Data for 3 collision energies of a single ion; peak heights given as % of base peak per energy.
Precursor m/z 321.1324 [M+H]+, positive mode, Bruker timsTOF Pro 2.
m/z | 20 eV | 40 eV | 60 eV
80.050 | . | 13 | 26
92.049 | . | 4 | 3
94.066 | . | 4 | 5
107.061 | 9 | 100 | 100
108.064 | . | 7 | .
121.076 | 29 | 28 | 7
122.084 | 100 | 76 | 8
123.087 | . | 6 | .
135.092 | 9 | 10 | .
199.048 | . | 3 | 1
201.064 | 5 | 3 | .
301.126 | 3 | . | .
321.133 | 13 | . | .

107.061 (C6H7N2+) becomes the base peak at high energy, while 122.084 (C7H10N2+) holds that role at low energy.
Q: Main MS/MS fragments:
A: 122.084 C7H10N2+, 121.076 C7H9N2+, 107.061 C6H7N2+, 80.050 C5H6N+
Q: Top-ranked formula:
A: C16H15F3N4
Q: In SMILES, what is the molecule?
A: CN(Cc1ccncc1)Cc1nc2cc(C(F)(F)F)ccc2[nH]1
